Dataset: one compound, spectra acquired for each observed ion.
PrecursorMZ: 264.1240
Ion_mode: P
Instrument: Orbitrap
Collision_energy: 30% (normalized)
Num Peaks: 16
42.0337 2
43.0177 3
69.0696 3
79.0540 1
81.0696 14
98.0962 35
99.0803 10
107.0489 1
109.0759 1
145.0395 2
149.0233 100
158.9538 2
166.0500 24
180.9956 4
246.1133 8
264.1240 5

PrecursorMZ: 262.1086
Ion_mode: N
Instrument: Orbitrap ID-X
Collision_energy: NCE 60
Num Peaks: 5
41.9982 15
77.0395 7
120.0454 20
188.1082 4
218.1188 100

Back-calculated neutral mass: 263.1167 from 264.1240 as [M+H]+; 263.1159 from 262.1086 as [M-H]-.
formula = C14H17NO4
fragments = from the [M-H]- precursor, 218.1188 C13H16NO2-; 188.1082 C12H14NO-; 120.0454 C7H6NO-; 77.0395 C6H5-; 41.9982 CNO-
smiles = CC1(C)OCCC1NC(=O)c1ccc(C(=O)O)cc1
